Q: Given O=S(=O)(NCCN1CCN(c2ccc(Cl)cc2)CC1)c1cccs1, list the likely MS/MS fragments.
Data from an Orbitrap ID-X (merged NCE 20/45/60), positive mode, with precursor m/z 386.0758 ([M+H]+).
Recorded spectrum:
M/Z,Relative,label
386.076,1000,C16H21ClN3O2S2+
223.100,89,C12H16ClN2+
209.084,129,C11H14ClN2+
194.061,82,
189.999,101,C6H8NO2S2+
166.042,175,C9H9ClN+
154.042,52,C8H9ClN+
146.957,251,C4H3O2S2+
138.010,136,C7H5ClN+
84.081,263,C5H10N+
70.065,78,C4H8N+
56.049,56,C3H6N+
